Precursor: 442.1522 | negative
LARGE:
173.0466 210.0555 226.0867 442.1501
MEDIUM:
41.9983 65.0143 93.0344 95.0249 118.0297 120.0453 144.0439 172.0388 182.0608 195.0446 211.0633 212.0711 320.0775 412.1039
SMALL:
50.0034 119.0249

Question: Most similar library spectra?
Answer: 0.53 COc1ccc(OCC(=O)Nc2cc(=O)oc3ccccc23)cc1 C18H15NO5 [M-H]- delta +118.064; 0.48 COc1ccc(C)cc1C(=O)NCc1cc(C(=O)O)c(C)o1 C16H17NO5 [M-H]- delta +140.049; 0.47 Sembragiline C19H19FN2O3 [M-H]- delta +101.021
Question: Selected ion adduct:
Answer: [M-H]-
Question: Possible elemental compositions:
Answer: C24H21N5O4 (+0.3 ppm), C25H17N9 (-2.7 ppm), C13H24ClF2N9O4 (-3.0 ppm), C14H19F6N9O (-5.0 ppm); 100 CHNOPSFCl formulas within 5 ppm
Question: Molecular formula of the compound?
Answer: C24H21N5O4
Question: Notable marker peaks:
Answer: 41.9983 = cyanate
Question: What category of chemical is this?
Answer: Diphenylmethanes
Question: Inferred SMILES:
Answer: COc1ccc(C(NC(=O)c2cnc(-c3cccnn3)[nH]c2=O)c2ccc(OC)cc2)cc1
Question: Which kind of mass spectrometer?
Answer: Orbitrap ID-X, MSn scans merged into one pseudo-MS2
Question: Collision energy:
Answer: merged NCE 20/40/45/60
